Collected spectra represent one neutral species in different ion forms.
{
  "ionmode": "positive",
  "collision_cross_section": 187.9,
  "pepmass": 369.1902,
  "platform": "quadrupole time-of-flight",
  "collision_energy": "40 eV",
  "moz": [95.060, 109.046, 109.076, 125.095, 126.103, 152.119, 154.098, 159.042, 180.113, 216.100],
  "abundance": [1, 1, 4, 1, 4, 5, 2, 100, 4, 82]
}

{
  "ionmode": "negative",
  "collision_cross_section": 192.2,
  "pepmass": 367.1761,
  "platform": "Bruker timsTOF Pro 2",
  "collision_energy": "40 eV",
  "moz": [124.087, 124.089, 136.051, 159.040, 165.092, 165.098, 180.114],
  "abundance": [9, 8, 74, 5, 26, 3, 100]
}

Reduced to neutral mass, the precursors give 368.1829 from 369.1902 as [M+H]+, 368.1834 from 367.1761 as [M-H]-.
formula: C18H23F3N4O
fragments: from the [M-H]- precursor, 180.114 C9H14N3O-, 136.051 C6H6N3O-, 124.087 C6H10N3-
smiles: Cc1nn(C)c(C)c1NC(=O)C(C)N(C)Cc1ccc(C(F)(F)F)cc1
